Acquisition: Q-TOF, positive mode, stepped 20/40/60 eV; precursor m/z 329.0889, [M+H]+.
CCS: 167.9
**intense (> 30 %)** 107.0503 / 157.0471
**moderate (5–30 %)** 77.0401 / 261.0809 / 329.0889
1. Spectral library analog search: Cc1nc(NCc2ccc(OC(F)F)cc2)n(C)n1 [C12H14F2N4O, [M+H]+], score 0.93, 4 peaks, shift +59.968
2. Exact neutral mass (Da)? 328.0806
3. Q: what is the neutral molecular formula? C13H14F2N4O2S
4. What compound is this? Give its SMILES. Cc1nnc(SCc2ccc(OC(F)F)cc2)n1CC(N)=O
